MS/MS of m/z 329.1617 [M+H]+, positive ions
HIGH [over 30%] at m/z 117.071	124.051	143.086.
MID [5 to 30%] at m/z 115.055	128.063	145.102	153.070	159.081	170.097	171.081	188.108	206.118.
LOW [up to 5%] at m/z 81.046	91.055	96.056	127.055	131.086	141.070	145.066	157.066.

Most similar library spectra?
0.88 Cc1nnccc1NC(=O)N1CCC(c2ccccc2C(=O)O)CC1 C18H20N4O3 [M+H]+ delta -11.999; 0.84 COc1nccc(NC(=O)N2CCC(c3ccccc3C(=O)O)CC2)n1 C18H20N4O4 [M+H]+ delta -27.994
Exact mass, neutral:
328.1535
Possible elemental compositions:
C17H20N4O3 (+2.7 ppm), C15H17FN8 (-4.9 ppm), C22H20N2O (-9.6 ppm); 43 CHNOPSFCl formulas within 10 ppm
Suggest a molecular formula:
C17H20N4O3
Which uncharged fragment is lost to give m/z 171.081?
C5H10N4O2
Report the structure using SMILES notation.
Cn1cc(NC(=O)N2CCC(c3ccccc3C(=O)O)CC2)cn1
Identity:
2-{1-[(1-methyl-1H-pyrazol-4-yl)carbamoyl]piperidin-4-yl}benzoic acid
MS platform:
Bruker timsTOF Pro 2
Energy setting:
40 eV
CCS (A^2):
183.1
